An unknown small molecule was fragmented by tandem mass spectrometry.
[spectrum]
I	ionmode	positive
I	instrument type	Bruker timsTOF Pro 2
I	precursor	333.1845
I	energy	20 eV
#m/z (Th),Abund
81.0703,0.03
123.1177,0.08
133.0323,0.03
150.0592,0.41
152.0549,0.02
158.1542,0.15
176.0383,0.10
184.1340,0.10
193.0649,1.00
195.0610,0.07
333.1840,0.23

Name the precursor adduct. [M+H]+. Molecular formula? C15H28N2O4S. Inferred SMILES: CC(CO)(NC(=O)NCC1CCS(=O)(=O)C1)C1CCCCC1.
